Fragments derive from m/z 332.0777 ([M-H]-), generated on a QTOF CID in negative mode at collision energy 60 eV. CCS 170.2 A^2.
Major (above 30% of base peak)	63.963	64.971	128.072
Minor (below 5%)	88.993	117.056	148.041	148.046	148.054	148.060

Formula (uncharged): C14H17F2NO4S
Functional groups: carboxylic acid, sulfonamide, benzene ring, piperidine, aryl fluoride
Putative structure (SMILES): O=C(O)C1CCCN(S(=O)(=O)CCc2c(F)cccc2F)C1
